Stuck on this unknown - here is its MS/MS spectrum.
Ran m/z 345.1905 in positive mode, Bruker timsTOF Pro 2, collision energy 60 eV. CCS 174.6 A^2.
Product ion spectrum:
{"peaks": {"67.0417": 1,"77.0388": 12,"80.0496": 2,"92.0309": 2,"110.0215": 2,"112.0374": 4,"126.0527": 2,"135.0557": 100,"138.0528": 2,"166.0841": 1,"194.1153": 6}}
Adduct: [M+H]+
Fragments: 194.1153 C9H15F3N+, 135.0557 C7H7N2O+, 112.0374 C3H5F3N+, 77.0388 C6H5+
Formula: C16H23F3N4O
Groups: amide; tertiary amine; piperidine; pyrazole; trifluoromethyl
Smiles: C1CC(CCNC(=O)c2n[nH]c3c2CCC3)CCN1CC(F)(F)F
